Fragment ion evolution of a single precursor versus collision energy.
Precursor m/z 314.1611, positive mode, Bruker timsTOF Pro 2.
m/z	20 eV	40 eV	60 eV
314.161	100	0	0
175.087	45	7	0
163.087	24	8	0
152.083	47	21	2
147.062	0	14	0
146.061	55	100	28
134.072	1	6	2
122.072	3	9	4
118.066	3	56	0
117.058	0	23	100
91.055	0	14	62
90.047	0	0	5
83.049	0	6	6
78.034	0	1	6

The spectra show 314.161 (C16H20N5O2+) as the strongest signal at low energy, with 117.058 (C8H7N+) taking its place at high energy.
1. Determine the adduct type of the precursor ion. [M+H]+
2. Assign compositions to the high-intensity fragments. 175.087 C10H11N2O+, 163.087 C9H11N2O+, 152.083 C7H10N3O+, 146.061 C9H8NO+, 118.066 C8H8N+, 117.058 C8H7N+
3. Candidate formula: C16H19N5O2
4. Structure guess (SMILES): O=C(NCC1CCOC1c1ncn[nH]1)c1cccnc1C1CC1
5. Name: 2-cyclopropyl-N-{[(2S,3S)-2-(1H-1,2,4-triazol-5-yl)oxolan-3-yl]methyl}pyridine-3-carboxamide
